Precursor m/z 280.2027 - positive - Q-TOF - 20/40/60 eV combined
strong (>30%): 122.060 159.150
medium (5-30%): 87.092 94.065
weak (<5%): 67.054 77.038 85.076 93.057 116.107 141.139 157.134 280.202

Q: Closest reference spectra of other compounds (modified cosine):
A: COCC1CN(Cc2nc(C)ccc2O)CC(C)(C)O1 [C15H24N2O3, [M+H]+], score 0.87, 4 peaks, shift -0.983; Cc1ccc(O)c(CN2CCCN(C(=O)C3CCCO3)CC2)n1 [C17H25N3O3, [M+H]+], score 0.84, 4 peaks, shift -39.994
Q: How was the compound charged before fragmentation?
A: [M+H]+
Q: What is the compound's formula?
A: C15H25N3O2
Q: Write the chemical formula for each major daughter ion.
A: 159.150 C8H19N2O+; 141.139 C8H17N2+; 122.060 C7H8NO+; 94.065 C6H8N+; 87.092 C4H11N2+
Q: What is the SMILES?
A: CCC(CO)N1CCN(C(=O)c2[nH]c(C)cc2C)CC1
